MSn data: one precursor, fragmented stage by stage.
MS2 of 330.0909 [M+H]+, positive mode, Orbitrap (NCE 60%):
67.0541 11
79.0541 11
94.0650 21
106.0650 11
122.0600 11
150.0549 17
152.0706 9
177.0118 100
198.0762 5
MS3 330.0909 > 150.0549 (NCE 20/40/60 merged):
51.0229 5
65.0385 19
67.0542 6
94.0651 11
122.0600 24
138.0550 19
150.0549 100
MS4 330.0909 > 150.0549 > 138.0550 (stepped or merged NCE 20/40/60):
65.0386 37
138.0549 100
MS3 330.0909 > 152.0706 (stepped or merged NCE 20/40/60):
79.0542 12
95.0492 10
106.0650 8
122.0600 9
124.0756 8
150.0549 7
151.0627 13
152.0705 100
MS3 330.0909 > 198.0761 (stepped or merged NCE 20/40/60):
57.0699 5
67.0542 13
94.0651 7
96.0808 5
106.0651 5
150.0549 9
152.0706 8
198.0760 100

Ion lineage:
C16H16N3O3S+ -(C8H8N2OS)-> C8H8NO2+ -(C)-> C7H8NO2+
C16H16N3O3S+ -(C8H6N2OS)-> C8H10NO2+
Chemical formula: C16H15N3O3S. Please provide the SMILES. C1(c2nc(C(=O)Nc3ccc4ncsc4c3)co2)CCOCC1.
